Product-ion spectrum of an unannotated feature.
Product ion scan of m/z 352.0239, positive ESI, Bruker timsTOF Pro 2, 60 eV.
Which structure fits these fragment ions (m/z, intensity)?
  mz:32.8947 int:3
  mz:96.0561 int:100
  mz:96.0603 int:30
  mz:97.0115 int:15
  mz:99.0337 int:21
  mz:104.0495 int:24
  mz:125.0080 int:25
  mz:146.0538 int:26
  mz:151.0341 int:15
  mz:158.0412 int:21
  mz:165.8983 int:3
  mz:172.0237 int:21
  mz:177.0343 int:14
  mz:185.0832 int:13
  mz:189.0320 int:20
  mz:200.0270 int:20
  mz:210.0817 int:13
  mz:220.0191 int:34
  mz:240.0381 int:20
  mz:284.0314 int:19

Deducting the [M+H]+ adduct from the precursor gives 352.0239 - 1.0073 = 351.0166 Da.
Exam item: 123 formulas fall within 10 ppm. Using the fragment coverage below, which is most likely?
C10H9F3N5O2PS -0.1 ppm, 99%
C11H9ClF3N5OS -0.6 ppm, 99%
C9H11ClF4N3O3P +1.0 ppm, 96%
C11H11F2N3O4S2 +2.0 ppm, 99%
C7H16ClFN5O2PS2 +3.0 ppm, 94%
Tied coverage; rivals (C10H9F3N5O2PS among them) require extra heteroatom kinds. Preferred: C11H11F2N3O4S2, +2.0 ppm, RDBE 7.
Which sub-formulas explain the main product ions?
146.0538 C5H6F2N3+, loss of C6H6O4S2
96.0561 C4H6N3+, loss of C7H6F2O4S2
Structural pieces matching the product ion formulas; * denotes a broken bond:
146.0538 *Nc1ccn(CC(F)F)n1
96.0561 *Cn1ccc(N*)n1
The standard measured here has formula C11H11F2N3O4S2 and structure O=C(O)c1cc(S(=O)(=O)Nc2ccn(CC(F)F)n2)c(C)s1.
